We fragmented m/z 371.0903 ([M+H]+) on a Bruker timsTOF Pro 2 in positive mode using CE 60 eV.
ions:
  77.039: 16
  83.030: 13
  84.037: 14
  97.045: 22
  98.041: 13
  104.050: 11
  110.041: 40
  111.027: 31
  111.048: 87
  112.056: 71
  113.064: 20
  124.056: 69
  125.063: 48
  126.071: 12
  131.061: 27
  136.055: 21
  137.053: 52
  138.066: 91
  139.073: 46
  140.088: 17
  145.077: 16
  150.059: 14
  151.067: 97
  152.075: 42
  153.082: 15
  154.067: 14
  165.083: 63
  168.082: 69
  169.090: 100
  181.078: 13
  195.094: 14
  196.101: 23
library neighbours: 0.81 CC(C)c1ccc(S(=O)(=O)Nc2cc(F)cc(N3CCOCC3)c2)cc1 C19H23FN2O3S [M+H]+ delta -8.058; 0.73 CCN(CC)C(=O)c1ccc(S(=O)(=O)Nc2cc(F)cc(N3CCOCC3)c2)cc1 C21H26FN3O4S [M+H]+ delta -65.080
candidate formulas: C16H19FN2O3S2 (+2.5 ppm), C18H17F3O3S (-5.5 ppm), C16H16F2N2O4S (+8.5 ppm); 157 CHNOPSFCl formulas within 10 ppm
formula: C16H19FN2O3S2
smiles: Cc1cc(S(=O)(=O)Nc2cc(F)cc(N3CCOCC3)c2)c(C)s1
name: N-[3-fluoro-5-(morpholin-4-yl)phenyl]-2,5-dimethylthiophene-3-sulfonamide
